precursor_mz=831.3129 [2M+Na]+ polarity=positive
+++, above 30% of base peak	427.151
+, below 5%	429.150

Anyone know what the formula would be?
C20H25ClN4O3
Instrument:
Bruker timsTOF Pro 2
Energy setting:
40 eV
Collision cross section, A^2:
289.0
